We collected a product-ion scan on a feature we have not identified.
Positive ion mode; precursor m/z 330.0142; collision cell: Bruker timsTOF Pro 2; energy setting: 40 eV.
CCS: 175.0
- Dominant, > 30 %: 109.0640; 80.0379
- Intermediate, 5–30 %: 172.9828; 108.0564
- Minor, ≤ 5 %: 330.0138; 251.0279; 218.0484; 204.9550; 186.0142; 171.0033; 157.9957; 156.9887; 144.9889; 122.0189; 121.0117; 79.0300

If [M+H]+ is correct, the neutral compound is 330.0142 - 1.0073 = 329.0069 Da.
Taking C12H12ClN3O2S2 from the 95 candidates at 10 ppm (+3.0 ppm error, RDBE 8).
Main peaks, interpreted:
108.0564 C5H6N3+, loss of C7H7ClO2S2
80.0379 C4H4N2+, loss of C8H9ClNO2S2
Candidate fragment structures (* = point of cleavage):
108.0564 *N(C)c1cnccn1
80.0379 *c1cnccn1
The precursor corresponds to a C12H12ClN3O2S2 species with structure CSc1ccc(S(=O)(=O)N(C)c2cnccn2)cc1Cl.
